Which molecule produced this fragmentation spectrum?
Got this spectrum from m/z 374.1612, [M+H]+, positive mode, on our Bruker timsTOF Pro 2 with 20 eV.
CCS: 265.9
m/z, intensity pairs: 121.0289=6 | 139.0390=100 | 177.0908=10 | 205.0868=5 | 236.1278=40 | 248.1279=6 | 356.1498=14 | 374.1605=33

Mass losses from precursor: H2O (water) to 356.1498
State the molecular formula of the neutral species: C20H23NO6
What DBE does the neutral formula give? 10
What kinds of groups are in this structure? carboxylic acid; amide; benzene ring; furan
Resolved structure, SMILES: CCOc1ccc2c(c1)CC(C(=O)N(C)Cc1cc(C(=O)O)c(C)o1)CO2
